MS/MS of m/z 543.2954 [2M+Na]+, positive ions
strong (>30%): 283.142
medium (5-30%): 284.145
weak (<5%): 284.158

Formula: C15H20N2O2
Fragments: 283.142 C15H20N2NaO2+
Instrument: Bruker timsTOF Pro 2
Collision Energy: 20 eV
Ccs: 236.6
